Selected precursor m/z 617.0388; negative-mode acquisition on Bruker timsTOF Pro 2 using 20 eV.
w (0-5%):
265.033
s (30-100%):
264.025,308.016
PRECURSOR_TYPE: [2M-H]-. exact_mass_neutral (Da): 309.0226. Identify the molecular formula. C14H12ClNO3S. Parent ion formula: C28H23Cl2N2O6S2-. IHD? 9. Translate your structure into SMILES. O=C(CCc1cccs1)Nc1ccc(Cl)c(C(=O)O)c1. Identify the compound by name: 2-chloro-5-[3-(thiophen-2-yl)propanamido]benzoic acid.
